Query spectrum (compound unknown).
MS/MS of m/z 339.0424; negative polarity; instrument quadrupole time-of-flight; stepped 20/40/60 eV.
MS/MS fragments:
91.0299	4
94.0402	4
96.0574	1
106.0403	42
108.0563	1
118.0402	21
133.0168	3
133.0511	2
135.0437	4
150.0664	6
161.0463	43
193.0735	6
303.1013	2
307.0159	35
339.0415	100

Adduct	[M-H]-
Neutral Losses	CH4O (methanol) to 307.0159
Formula	C14H14Cl2N4O2
Groups	amide; methoxy; benzene ring; pyrrolidine; aryl chloride
Smiles	N1(C(=O)c2cccc(Cl)c2Cl)CC(OC)CC1c1ncn[nH]1
